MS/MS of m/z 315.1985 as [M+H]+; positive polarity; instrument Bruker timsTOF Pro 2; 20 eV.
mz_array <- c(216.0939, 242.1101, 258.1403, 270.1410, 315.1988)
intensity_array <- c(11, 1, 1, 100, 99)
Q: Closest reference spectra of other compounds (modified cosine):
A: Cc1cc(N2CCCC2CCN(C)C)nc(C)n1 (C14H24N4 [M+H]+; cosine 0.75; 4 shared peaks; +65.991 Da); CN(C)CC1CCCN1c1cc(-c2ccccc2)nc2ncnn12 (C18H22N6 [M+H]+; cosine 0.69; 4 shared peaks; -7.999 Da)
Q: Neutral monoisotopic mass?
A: 314.1907
Q: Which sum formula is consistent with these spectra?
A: C18H23FN4
Q: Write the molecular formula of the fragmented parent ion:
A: C18H24FN4+
Q: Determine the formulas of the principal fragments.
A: 270.1410 C16H17FN3+; 216.0939 C12H11FN3+
Q: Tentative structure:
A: C1CN(c2nnc(-c3cccc(F)c3)cc2C)CCC1NCC
